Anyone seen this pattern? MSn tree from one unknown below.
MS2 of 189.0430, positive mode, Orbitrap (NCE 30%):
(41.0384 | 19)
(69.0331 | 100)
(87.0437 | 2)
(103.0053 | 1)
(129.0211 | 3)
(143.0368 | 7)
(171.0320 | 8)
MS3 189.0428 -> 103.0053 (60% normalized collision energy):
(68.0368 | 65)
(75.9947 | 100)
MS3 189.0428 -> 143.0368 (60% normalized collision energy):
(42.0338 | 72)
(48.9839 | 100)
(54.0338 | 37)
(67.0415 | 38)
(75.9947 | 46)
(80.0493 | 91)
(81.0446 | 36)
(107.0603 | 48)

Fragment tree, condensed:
C7H10ClN2O2+ -(C4H6O2)-> C3H4ClN2+
C7H10ClN2O2+ -(CH2O2)-> C6H8ClN2+
What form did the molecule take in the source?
[M+H]+
Predicted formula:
C7H9ClN2O2
Structural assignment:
CC(Cn1cc(Cl)cn1)C(=O)O
